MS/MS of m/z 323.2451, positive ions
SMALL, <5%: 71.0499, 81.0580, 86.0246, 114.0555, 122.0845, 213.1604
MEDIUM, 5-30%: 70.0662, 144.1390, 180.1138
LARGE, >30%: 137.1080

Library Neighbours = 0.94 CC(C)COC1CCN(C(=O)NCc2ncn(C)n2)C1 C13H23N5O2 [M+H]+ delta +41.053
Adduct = [M+H]+
Neutral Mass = 322.2369
Formula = C17H30N4O2
Precursor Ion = C17H31N4O2+
Rdbe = 5
Groups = urea, pyrrolidine, pyrazole
Smiles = Cc1nn(C)c(C)c1CCNC(=O)N1CCC(OCC(C)C)C1
Name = 3-(2-methylpropoxy)-N-[2-(1,3,5-trimethyl-1H-pyrazol-4-yl)ethyl]pyrrolidine-1-carboxamide
Instrument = Bruker timsTOF Pro 2
Collision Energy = 40 eV
Ccs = 174.7
